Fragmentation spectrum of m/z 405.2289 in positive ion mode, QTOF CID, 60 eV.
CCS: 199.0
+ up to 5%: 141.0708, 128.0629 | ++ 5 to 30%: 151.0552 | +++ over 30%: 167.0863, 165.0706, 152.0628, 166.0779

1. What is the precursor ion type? [M+H]+
2. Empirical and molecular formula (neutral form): C24H28N4O2
3. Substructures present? amide; tertiary amine; benzene ring; piperidine; pyrazole
4. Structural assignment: c1cccc(C(OCCN2CCCC(c3n[nH]cc3C(N)=O)C2)c2ccccc2)c1
